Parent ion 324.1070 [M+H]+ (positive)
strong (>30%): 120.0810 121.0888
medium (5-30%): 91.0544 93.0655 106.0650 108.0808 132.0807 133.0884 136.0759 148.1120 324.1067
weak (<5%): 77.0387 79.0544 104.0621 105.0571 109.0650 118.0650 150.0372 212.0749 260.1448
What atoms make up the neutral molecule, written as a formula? C16H18FNO3S. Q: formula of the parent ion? C16H19FNO3S+. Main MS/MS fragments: 121.0888 C8H11N+, 120.0810 C8H10N+, 108.0808 C7H10N+, 106.0650 C7H8N+, 91.0544 C7H7+. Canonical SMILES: Cc1ccc(N(C)S(=O)(=O)CCOc2ccc(F)cc2)cc1. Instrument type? Bruker timsTOF Pro 2. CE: 20/40/60 eV combined. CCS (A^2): 169.7.
